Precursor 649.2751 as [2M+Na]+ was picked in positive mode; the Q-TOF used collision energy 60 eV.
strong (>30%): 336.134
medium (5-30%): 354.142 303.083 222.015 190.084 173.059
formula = C17H19N3O3
fragments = 173.059 C11H9O2+
groups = amide; benzene ring; furan
smiles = c1(C)nc(C(C)(C)NC(=O)c2coc3ccc(CC)cc23)no1
